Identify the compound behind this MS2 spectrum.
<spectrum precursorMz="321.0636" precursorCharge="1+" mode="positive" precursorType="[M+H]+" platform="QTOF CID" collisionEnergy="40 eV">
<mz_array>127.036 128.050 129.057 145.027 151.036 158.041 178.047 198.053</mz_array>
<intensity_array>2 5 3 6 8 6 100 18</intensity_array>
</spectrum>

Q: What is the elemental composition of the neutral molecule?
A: C11H11F3N4O2S
Q: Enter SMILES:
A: CS(=O)(=O)NCc1cn(-c2ccccc2C(F)(F)F)nn1
Q: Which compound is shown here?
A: N-({1-[2-(trifluoromethyl)phenyl]-1H-1,2,3-triazol-4-yl}methyl)methanesulfonamide
